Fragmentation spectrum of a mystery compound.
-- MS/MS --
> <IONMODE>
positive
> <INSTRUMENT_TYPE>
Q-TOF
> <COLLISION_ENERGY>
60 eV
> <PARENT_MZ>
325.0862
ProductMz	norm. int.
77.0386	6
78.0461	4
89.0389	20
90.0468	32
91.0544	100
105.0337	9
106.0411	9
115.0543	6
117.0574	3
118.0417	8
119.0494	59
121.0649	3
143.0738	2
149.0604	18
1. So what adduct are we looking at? [M+H]+
2. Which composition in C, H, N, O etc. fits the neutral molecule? C14H16N2O5S
3. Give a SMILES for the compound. COC(=O)c1cccc(CS(=O)(=O)Nc2onc(C)c2C)c1
